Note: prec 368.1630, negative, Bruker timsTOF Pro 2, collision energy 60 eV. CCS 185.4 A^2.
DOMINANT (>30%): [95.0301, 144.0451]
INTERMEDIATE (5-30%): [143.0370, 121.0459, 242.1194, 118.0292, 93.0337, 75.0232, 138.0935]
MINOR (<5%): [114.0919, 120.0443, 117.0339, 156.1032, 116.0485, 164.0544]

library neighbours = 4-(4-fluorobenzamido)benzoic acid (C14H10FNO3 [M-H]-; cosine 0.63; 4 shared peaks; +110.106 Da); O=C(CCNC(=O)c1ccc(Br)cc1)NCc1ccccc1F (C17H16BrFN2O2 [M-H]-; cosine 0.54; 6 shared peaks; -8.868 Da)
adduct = [M+HCOO]-
formula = C16H22FN3O3
rdbe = 7
groups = amide; urea; benzene ring; aryl fluoride
smiles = CC(NC(=O)CC(NC(N)=O)c1ccccc1F)C1CCCO1
name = 3-(carbamoylamino)-3-(2-fluorophenyl)-N-[1-(oxolan-2-yl)ethyl]propanamide
